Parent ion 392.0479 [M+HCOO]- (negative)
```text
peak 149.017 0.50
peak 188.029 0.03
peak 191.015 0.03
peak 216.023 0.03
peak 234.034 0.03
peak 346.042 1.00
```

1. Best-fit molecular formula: C16H14ClN3O2S
2. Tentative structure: O=C(NCC(O)c1cccc(Cl)c1)c1cn[nH]c1-c1ccsc1
3. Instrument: Orbitrap ID-X, MSn scans merged into one pseudo-MS2
4. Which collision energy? merged NCE 15/20/40/60
